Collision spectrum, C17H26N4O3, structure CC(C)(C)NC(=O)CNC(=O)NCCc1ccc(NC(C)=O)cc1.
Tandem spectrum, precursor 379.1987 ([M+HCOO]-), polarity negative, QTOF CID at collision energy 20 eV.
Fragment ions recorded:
129.103   9 = C6H13N2O-
160.076   19 = C10H10NO-
172.109   21 = C7H14N3O2-
203.083   9 = C11H11N2O2-
333.193   100 = C17H25N4O3-
